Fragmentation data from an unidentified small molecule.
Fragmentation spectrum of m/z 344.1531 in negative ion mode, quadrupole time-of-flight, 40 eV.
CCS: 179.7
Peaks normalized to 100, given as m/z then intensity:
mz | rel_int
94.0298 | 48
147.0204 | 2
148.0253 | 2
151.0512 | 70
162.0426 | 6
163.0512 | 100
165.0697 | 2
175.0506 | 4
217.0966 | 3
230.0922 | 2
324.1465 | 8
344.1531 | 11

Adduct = [M-H]-
Formula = C17H20FN5O2
Smiles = CN(CC1CC(F)CN1Cc1cncnc1)C(=O)c1cncc(O)c1
